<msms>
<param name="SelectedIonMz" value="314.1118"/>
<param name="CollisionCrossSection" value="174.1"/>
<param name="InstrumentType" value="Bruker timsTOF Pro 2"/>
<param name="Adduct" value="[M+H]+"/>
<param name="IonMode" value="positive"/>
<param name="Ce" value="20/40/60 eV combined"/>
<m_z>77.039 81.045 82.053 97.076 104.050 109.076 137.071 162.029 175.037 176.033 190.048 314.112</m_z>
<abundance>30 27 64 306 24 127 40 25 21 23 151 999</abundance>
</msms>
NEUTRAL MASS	313.1038
PRECURSOR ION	C14H15F3N3O2+
FRAGMENTS	190.048 C8H7F3NO+; 137.071 C7H9N2O+; 109.076 C6H9N2+; 97.076 C5H9N2+; 82.053 C4H6N2+
DIAGNOSTIC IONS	77.039 = phenyl
FORMULA	C14H14F3N3O2
RDBE	8
GROUPS	amide; benzene ring; imidazole; trifluoromethyl
SMILES	CCc1nccn1CC(=O)Nc1ccc(OC(F)(F)F)cc1
